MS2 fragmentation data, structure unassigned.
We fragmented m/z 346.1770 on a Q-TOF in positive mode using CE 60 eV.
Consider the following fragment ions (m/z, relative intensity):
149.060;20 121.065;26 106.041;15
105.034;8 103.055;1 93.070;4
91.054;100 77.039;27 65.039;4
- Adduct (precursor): [M+H]+
- What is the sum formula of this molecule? C18H23N3O4
- Resolved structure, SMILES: COc1cc(C(=O)N2CCOCC2c2noc(C(C)C)n2)ccc1C
